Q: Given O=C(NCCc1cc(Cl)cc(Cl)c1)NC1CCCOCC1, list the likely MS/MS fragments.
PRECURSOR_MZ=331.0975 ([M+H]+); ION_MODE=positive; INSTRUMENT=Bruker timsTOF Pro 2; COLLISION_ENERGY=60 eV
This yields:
(66.0474 27) (C5H6+); (79.0550 91) (C6H7+); (81.0710 100) (C6H9+); (99.0783 15); (102.0466 23) (C8H6+); (137.0163 79) (C8H6Cl+); (138.0255 41); (172.9928 42) (C8H7Cl2+)
